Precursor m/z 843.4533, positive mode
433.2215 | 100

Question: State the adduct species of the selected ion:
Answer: [2M+Na]+
Question: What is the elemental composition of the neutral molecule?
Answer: C23H30N4O3
Question: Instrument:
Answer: Bruker timsTOF Pro 2
Question: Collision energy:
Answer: 60 eV
Question: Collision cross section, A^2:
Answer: 290.9
